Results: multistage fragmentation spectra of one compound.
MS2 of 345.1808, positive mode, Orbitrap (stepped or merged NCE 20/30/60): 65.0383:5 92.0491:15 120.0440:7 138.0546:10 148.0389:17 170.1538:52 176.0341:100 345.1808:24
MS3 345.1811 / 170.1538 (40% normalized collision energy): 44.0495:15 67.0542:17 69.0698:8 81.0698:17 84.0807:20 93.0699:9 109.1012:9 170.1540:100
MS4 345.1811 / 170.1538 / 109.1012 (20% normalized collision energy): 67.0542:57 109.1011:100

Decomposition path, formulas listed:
C19H25N2O4+, minus C9H5NO3 gives C10H20NO+, minus C2H7NO gives C8H13+
- Selected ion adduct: [M+H]+
- Chemical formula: C19H24N2O4
- Annotation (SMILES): O=C1COc2cccc(C(=O)N3CCCC(C4CCOCC4)C3)c2N1
